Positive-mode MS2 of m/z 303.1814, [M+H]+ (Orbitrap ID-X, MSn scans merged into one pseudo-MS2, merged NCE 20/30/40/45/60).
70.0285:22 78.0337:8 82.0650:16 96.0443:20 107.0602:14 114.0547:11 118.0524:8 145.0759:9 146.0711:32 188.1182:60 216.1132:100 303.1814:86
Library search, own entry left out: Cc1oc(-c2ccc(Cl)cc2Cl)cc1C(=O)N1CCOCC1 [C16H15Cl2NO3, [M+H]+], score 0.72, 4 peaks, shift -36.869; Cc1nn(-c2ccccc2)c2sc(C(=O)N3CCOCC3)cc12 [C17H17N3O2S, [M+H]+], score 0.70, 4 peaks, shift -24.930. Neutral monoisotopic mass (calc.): 302.1743. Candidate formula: C16H22N4O2. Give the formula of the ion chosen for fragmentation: C16H23N4O2+. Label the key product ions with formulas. 216.1132 C12H14N3O+, 188.1182 C11H14N3+, 146.0711 C8H8N3+. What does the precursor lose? C4H9NO (morpholine) to 216.1132. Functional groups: urea; pyridine; morpholine; pyrrolidine. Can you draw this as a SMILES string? O=C(N1CCOCC1)N1CCC2CN(c3ccccn3)CC21. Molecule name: 4-[5-(pyridin-2-yl)-octahydropyrrolo[3,4-b]pyrrole-1-carbonyl]morpholine.
